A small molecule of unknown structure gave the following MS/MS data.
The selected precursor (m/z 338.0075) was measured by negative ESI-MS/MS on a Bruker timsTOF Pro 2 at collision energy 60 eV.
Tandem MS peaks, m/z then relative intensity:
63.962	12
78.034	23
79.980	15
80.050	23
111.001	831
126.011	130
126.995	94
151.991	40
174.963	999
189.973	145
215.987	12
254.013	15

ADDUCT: [M-H]-
FORMULA: C12H12ClF2NO4S
SMILES: O=C(O)C1CN(S(=O)(=O)c2cccc(Cl)c2)CCC1(F)F
